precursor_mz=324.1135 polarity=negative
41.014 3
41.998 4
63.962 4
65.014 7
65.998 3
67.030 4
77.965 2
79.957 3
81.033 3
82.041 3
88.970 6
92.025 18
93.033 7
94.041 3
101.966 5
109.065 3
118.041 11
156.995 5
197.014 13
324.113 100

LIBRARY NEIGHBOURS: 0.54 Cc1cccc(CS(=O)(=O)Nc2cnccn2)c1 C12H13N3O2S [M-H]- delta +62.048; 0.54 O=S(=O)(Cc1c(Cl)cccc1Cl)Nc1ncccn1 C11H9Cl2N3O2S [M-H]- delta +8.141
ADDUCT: [M-H]-
FORMULA: C13H19N5O3S
FRAGMENTS: 156.995 C4H3N3O2S-; 93.033 C4H3N3-; 92.025 C4H2N3-; 67.030 C3H3N2-; 65.014 C3HN2-
NAME: N-(1-ethyl-1H-pyrazol-5-yl)-6,6-dimethyl-5H,6H,7H-pyrazolo[3,2-b][1,3]oxazine-3-sulfonamide
SMILES: CCn1nccc1NS(=O)(=O)c1cnn2c1OCC(C)(C)C2
INSTRUMENT: Orbitrap ID-X, MSn scans merged into one pseudo-MS2
COLLISION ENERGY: merged NCE 20/40/45/60
